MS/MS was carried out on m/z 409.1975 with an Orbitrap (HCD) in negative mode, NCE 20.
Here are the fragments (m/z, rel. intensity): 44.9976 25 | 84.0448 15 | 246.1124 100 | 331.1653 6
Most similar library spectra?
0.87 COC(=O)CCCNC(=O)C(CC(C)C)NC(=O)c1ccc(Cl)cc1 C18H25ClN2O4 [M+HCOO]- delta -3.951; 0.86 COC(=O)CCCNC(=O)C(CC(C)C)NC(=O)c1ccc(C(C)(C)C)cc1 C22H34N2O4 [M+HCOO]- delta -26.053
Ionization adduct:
[M+HCOO]-
Candidate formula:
C19H28N2O5
The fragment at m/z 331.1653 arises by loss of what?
C2H6O3
Substructure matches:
ester, amide, methoxy, benzene ring
Structure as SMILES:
COC(=O)CCCNC(=O)C(CC(C)C)NC(=O)c1ccc(OC)cc1
